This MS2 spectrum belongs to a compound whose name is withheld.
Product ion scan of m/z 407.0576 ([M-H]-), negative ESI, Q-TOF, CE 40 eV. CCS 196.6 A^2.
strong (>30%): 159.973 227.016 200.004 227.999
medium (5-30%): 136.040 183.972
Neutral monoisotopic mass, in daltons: 408.0644
Give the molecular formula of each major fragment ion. 227.016 C10H9Cl2N2-; 200.004 C9H8Cl2N-; 159.973 C6H4Cl2N-
Annotation, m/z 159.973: C6H4Cl2N-
m/z 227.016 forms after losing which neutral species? C9H8O4
Neutral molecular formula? C19H18Cl2N2O4
What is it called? 1-(3,4-dichlorophenyl)-N-[(4-hydroxy-3-methoxyphenyl)methyl]-2-oxopyrrolidine-3-carboxamide
Top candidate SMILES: COc1cc(CNC(=O)C2CCN(c3ccc(Cl)c(Cl)c3)C2=O)ccc1O
